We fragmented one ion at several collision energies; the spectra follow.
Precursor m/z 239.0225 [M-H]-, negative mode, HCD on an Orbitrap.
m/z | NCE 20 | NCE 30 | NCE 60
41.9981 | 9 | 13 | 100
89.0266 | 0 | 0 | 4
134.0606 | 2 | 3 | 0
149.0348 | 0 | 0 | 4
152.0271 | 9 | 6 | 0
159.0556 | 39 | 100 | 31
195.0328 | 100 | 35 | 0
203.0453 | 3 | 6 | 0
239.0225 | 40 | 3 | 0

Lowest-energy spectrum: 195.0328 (C9H8ClN2O-) on top. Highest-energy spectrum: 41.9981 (CNO-) on top.
1. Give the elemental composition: C10H9ClN2O3
2. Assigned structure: O=C(O)c1ccc(Cl)c(N2CCNC2=O)c1
